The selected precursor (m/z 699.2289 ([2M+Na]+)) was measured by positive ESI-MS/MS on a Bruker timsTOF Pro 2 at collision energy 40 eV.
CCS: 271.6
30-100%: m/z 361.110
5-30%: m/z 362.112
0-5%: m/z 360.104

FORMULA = C18H18N4OS
FRAGMENTS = 361.110 C18H18N4NaOS+
